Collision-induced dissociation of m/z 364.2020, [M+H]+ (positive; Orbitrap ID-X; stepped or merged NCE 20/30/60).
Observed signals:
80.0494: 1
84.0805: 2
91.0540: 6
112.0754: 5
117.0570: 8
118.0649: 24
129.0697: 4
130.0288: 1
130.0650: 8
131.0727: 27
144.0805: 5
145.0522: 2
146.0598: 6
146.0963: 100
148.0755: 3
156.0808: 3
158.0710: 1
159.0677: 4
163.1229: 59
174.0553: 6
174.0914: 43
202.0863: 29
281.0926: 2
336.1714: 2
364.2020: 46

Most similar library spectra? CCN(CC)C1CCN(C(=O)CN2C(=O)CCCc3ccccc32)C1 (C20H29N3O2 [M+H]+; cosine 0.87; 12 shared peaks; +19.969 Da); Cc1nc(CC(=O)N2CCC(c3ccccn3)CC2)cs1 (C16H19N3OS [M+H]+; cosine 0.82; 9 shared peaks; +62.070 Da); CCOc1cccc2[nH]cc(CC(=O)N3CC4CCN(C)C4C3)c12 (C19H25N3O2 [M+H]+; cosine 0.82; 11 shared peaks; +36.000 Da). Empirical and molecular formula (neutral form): C22H25N3O2. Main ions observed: 202.0863 C12H12NO2+, 174.0914 C11H12NO+, 163.1229 C10H15N2+, 146.0963 C10H12N+, 131.0727 C9H9N+. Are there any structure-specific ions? 130.0650 = indolylmethyl (quinolinium). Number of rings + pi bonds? 12. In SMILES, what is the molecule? CCOc1cccc2[nH]cc(CC(=O)NCC3(c4ccccn4)CCC3)c12.
